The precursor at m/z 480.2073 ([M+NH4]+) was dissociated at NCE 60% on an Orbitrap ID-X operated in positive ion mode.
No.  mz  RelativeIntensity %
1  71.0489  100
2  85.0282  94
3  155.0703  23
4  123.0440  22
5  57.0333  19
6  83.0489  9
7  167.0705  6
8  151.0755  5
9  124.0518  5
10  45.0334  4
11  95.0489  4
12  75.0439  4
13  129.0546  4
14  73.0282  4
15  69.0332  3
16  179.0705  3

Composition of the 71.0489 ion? C4H7O+. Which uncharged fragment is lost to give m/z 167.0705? C11H23NO9. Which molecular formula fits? C20H30O12. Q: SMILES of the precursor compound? COc1ccc(OC2OC(COC3OC(C)C(O)C(O)C3O)C(O)C(O)C2O)cc1OC.
